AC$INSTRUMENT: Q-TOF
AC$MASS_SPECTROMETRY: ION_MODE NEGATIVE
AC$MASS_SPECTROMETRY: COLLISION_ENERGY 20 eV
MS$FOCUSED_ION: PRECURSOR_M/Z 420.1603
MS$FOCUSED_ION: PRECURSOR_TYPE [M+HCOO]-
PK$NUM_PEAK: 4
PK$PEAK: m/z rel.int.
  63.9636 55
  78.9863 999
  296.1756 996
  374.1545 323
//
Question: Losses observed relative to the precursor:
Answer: CH2O2 (formic acid from the adduct) to 374.1545
Question: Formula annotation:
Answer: C19H25N3O3S
Question: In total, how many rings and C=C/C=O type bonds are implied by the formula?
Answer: 9
Question: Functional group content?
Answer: amide, aniline nitrogen, nitrile, sulfonamide, benzene ring
Question: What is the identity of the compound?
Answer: N-(1-{bicyclo[2.2.1]heptan-2-yl}ethyl)-2-[N-(3-cyanophenyl)methanesulfonamido]acetamide
Question: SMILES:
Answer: CC(NC(=O)CN(c1cccc(C#N)c1)S(C)(=O)=O)C1CC2CCC1C2
